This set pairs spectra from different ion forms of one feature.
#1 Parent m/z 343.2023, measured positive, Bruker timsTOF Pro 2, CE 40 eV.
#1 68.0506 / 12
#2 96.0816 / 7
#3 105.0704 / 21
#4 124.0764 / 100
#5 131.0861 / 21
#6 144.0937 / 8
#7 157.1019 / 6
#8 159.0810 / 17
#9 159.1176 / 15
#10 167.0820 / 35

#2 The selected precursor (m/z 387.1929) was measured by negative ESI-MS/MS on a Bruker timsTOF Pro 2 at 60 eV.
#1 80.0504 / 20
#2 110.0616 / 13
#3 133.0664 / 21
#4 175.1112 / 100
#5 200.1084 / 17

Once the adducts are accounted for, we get 342.1950 from 343.2023 as [M+H]+, 342.1947 from 387.1929 as [M+HCOO]-.
1. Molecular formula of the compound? C20H26N2O3
2. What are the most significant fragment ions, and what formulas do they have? from the [M+HCOO]- precursor, 200.1084 C13H14NO-; 175.1112 C12H15O-; 133.0664 C9H9O-; 110.0616 C6H8NO-; 80.0504 C5H6N-
3. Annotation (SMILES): CCc1onc(C)c1CNC(=O)C1CCCOC1c1ccc(C)cc1
